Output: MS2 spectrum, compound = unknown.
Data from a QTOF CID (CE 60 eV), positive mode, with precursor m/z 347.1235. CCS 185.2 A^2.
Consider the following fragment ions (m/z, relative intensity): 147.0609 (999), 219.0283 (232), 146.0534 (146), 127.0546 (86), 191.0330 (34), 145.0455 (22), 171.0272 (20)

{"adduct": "[M+H]+", "fragments": "219.0283 C12H8FOS+, 191.0330 C11H8FS+", "formula": "C18H19FN2O2S", "groups": "amide, benzene ring, piperidine, thiophene, aryl fluoride", "smiles": "Cc1cc(C(=O)N2CCC(C(N)=O)CC2)sc1-c1ccc(F)cc1", "name": "1-[5-(4-fluorophenyl)-4-methylthiophene-2-carbonyl]piperidine-4-carboxamide"}
